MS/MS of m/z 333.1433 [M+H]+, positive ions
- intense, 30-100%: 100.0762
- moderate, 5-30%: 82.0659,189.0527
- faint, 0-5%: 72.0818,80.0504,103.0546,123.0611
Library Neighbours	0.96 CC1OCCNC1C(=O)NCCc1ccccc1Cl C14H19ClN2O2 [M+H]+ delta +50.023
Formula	C15H19F3N2O3
Precursor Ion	C15H20F3N2O3+
Fragments	189.0527 C9H8F3O+, 103.0546 C8H7+, 100.0762 C5H10NO+, 82.0659 C5H8N+, 72.0818 C4H10N+
Smiles	CC1OCCNC1C(=O)NCCc1ccccc1OC(F)(F)F
Instrument	Bruker timsTOF Pro 2
Collision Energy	40 eV
